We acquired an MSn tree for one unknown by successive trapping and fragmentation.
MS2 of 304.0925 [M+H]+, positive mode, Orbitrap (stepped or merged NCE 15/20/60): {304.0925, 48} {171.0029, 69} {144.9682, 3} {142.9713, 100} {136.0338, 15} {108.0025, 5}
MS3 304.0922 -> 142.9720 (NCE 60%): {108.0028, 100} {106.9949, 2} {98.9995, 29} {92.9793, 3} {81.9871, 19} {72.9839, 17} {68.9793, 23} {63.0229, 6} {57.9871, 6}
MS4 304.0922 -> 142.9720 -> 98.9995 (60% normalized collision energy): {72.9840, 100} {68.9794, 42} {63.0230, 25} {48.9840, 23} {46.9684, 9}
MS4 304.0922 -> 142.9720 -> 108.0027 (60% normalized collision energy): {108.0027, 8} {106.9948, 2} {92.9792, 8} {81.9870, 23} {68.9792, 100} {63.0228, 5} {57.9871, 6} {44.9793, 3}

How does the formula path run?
C17H19ClNS+ -(C11H15N)-> C6H4ClS+ -(CS)-> C5H4Cl+
C17H19ClNS+ -(C11H15N)-> C6H4ClS+ -(Cl)-> C6H4S+
Empirical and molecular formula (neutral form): C17H18ClNS
Any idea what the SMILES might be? Clc1ccc(SCCN2CCc3ccccc3C2)cc1
Identity: 4-chlorophenyl 2-(3,4-dihydro-2(1H)-isoquinolinyl)ethyl sulfide
